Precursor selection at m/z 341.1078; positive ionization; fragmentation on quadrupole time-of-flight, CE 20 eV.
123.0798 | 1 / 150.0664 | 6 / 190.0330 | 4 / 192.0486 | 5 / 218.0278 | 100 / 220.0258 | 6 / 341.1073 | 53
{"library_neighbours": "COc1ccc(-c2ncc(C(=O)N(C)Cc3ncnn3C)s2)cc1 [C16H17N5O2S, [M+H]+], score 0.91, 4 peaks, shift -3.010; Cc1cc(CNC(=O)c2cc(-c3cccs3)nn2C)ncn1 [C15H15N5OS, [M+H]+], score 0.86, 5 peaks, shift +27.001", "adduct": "[M+H]+", "formula": "C17H16N4O2S", "precursor_ion": "C17H17N4O2S+", "groups": "amide, methoxy, benzene ring, thiazole", "smiles": "COc1ccc(-c2ncc(C(=O)N(C)Cc3cnccn3)s2)cc1", "name": "2-(4-methoxyphenyl)-N-methyl-N-[(pyrazin-2-yl)methyl]-1,3-thiazole-5-carboxamide"}
